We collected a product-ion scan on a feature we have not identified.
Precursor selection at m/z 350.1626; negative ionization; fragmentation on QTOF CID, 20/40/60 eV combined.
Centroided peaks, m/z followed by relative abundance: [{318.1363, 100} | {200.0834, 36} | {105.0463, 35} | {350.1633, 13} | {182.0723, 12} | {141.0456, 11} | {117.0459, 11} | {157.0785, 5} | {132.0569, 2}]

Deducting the [M-H]- adduct from the precursor gives 350.1626 + 1.0073 = 351.1699 Da.
Neutral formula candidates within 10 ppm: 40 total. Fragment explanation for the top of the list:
C19H21N5O2 +1.0 ppm, 100%
C16H22FN5O3 -2.3 ppm, 100%
C17H26N3O3P -3.7 ppm, 100%
Rather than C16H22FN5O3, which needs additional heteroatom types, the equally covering C19H21N5O2 is selected (+1.0 ppm, RDBE 12).
Peak-by-peak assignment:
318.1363 C18H16N5O-, loss of methanol (CH4O)
200.0834 C11H10N3O-, loss of C8H10N2O
182.0723 C11H8N3-, loss of C8H12N2O2
157.0785 C10H9N2-, loss of C9H11N3O2
141.0456 C9H5N2-, loss of C10H15N3O2
117.0459 C7H5N2-, loss of C12H15N3O2
105.0463 C6H5N2-, loss of C13H15N3O2
Give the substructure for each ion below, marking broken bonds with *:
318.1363 *C1CC(c2ncc[nH]2)N(C(=O)c2ccc(-n3nccc3C)cc2)C1
200.0834 *N(*)C(=O)c1ccc(-n2nccc2C)cc1
157.0785 *c1ccc(-n2nccc2C)cc1
141.0456 *c1ccc(-n2nccc2*)cc1
So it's c1cc(C(=O)N2CC(OC)CC2c2ncc[nH]2)ccc1-n1nccc1C, which fits C19H21N5O2.
Without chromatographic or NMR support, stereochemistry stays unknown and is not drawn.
